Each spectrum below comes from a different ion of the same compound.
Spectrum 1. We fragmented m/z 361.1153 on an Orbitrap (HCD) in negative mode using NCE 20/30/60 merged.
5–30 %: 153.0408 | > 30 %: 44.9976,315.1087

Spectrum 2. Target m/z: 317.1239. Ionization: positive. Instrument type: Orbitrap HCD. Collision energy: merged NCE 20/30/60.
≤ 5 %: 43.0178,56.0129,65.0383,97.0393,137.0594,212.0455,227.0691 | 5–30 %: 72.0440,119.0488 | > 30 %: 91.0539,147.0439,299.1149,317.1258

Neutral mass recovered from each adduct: 316.1171 from 361.1153 as [M+HCOO]-; 316.1166 from 317.1239 as [M+H]+.
Formula	C15H16N4O4
Fragments	from the [M+HCOO]- precursor, 315.1087 C15H15N4O4-
Smiles	COc1nc(CNC(=O)c2ccc(C(C)=O)cc2)nc(OC)n1
